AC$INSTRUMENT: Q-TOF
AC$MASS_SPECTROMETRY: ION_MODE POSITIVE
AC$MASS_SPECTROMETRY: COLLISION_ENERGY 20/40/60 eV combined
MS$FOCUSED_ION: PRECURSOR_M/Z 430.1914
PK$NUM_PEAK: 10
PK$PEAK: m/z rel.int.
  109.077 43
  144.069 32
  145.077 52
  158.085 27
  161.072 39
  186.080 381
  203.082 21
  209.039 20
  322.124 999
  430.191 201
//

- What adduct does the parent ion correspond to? [M+H]+
- Elemental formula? C21H27N5O3S
- What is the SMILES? C(C)N(CC)S(=O)(=O)c1ccc2c(c1)nc(CCC(=O)Nc1cc(C)ccn1)n2C
